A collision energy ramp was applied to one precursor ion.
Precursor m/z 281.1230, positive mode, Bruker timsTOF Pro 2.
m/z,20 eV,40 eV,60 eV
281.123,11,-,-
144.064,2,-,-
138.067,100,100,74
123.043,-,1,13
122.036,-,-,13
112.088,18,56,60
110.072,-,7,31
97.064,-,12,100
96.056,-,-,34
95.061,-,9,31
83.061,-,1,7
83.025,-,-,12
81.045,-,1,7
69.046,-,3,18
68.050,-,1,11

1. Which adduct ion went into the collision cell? [M+H]+
2. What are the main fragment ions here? 112.088 C5H10N3+; 110.072 C5H8N3+; 69.046 C3H5N2+; 68.050 C4H6N+
3. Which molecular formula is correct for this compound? C10H15F3N4O2
4. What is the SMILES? Cc1cc(NC(=O)NCCC(O)C(F)(F)F)n(C)n1
